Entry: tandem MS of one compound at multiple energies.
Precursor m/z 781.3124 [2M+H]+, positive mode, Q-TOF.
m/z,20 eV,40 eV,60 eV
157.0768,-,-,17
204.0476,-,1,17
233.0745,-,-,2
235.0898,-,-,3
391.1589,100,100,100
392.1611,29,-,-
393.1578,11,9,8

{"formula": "C22H22N4OS", "smiles": "Cc1cc(C)c2c(C)c(C(=O)N(C)Cc3cnn(-c4ccccc4)c3)sc2n1"}
